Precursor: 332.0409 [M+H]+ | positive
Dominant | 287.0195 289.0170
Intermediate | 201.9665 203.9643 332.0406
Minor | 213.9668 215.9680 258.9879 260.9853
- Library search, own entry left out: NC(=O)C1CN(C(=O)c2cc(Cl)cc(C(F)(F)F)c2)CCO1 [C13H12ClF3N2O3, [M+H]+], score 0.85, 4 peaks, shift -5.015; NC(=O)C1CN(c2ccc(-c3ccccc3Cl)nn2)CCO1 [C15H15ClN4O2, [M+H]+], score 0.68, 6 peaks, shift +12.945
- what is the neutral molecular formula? C12H15BrFN3O2
- What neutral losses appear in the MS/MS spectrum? CH3NO (formamide (or NH3 + CO)) to 287.0195
- Can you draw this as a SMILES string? CN(C)C(=O)CNC(C(N)=O)c1ccc(Br)cc1F
- Instrument: Bruker timsTOF Pro 2
- Energy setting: 20 eV
- Collision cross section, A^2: 166.5
